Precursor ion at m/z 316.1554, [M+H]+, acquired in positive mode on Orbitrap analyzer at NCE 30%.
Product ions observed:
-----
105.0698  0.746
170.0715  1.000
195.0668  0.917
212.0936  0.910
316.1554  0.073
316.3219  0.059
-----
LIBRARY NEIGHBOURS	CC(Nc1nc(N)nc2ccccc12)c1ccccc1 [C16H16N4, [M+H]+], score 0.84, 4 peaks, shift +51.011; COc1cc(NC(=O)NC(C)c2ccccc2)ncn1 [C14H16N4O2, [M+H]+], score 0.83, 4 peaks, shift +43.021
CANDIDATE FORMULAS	C15H22FNO5 (-0.2 ppm), C19H17N5 (-0.9 ppm), C16H23F2NOS (+4.1 ppm); 18 CHNOPSFCl formulas within 5 ppm
FORMULA	C19H17N5
FRAGMENTS	212.0936 C11H10N5+; 195.0668 C11H7N4+; 170.0715 C10H8N3+; 105.0698 C8H9+
GROUPS	aniline nitrogen, nitrile, guanidine, benzene ring, pyridine
SMILES	CC(N=C(NC#N)Nc1cccc2ncccc12)c1ccccc1
